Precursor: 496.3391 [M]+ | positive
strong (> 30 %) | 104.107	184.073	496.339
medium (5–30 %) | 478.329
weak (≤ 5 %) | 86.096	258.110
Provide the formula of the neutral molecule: C24H51NO7P+
Looking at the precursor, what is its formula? C24H51NO7P+
Marker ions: 184.073 = phosphocholine head group; 104.107 = choline
Class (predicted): Glycerophosphocholines
Compound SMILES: CCCCCCCCCCCCCCCC(=O)OCC(O)COP(=O)(O)OCC[N+](C)(C)C
Which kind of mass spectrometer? Orbitrap ID-X
Which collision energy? NCE 20
